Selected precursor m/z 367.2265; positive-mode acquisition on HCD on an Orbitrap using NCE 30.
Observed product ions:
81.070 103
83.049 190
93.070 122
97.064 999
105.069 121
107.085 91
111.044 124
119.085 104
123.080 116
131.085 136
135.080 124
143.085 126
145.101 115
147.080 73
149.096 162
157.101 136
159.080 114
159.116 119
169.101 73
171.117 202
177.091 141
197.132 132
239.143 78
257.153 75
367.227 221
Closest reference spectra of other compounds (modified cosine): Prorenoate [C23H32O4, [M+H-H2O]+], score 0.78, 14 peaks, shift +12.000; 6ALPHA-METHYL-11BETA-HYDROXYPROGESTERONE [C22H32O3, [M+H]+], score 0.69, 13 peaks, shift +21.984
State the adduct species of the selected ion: [M+H]+
Elemental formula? C24H30O3
Peak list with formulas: 197.132 C15H17+; 177.091 C11H13O2+; 171.117 C13H15+; 157.101 C12H13+; 149.096 C10H13O+; 131.085 C10H11+; 97.064 C6H9O+; 83.049 C5H7O+
Which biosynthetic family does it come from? Terpenoids > Steroids > Androstane steroids
Moieties: lactone, ketone, steroid-type tetracycle
Write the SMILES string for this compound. CC12CCC(=O)C=C1C1CC1C1C2CCC2(C)C1C1CC1C21CCC(=O)O1
Compound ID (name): Drospirenone
Known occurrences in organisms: Macaca fascicularis
